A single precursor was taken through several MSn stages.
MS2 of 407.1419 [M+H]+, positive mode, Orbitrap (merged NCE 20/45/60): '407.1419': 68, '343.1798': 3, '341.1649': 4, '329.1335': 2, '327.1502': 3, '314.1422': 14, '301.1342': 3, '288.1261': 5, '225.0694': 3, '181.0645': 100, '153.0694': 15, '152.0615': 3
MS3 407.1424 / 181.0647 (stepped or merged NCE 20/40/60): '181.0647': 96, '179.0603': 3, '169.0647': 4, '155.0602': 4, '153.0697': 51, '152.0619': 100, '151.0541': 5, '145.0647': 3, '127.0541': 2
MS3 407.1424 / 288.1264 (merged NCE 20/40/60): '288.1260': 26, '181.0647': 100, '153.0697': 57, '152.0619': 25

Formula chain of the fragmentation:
C23H23N2O3S+, minus C10H14N2O2S gives C13H9O+
C23H23N2O3S+, minus C4H7O2S gives C19H16N2O+
FORMULA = C23H22N2O3S
SMILES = O=C(Nc1ccc(N2CCCCS2(=O)=O)cc1)c1ccc(-c2ccccc2)cc1
